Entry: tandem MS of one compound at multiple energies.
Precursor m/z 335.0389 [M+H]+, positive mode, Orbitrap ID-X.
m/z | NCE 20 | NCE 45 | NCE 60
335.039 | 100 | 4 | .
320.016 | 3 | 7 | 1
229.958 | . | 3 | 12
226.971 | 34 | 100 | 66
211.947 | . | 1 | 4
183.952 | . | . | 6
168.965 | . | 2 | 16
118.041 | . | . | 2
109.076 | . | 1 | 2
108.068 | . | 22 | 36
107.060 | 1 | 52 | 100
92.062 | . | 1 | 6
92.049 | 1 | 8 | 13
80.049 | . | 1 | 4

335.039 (C15H16BrN2O2+) is most intense at low collision energy but is overtaken by 107.060 (C6H7N2+) at high collision energy.
Write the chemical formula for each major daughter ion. 226.971 C9H8BrO2+; 168.965 C7H6Br+; 108.068 C6H8N2+; 107.060 C6H7N2+; 92.049 C6H6N+
Predicted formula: C15H15BrN2O2
Structure, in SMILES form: c1(C(=O)NCc2cccnc2)cc(Br)cc(C)c1OC
